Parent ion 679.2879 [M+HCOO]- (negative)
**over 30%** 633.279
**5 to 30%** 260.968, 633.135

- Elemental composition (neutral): C35H42N2O9
- Biosynthetic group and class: Alkaloids > Tryptophan alkaloids
- Compound: rescinnamine
- Any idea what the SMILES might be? O(C)c1ccc2c3c([nH]c2c1)C1CC2C(CC(OC(=O)C=Cc4cc(OC)c(OC)c(OC)c4)C(OC)C2C(=O)OC)CN1CC3
- Known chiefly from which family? Apocynaceae
- Which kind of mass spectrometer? Orbitrap ID-X
- CE: 15% (normalized)
